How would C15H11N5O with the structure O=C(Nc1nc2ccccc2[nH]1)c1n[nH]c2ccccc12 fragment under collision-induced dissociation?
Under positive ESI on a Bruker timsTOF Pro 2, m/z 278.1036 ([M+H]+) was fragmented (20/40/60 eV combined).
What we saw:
- 145.0404 | 100 C8H5N2O+
- 278.1042 | 85 C15H12N5O+
- 134.0717 | 44 C7H8N3+
- 90.0339 | 36
- 117.0452 | 18 C7H5N2+
- 89.0387 | 8
- 160.0512 | 8 C8H6N3O+
- 135.0682 | 7
- 260.0934 | 5 C15H10N5+
- 119.0608 | 5 C7H7N2+
- 92.0497 | 5
